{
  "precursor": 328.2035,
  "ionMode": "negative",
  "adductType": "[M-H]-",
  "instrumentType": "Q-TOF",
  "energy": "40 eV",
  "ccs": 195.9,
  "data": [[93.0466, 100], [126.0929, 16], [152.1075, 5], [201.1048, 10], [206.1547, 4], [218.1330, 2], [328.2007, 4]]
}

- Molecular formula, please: C19H27N3O2
- Structure, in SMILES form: c1cc(NC(=O)C2CCC(NC(=O)CC3CCCC3)CC2)ccn1
